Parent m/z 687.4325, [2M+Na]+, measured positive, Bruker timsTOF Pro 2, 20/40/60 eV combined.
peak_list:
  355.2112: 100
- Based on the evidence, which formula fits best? C18H28N4O2
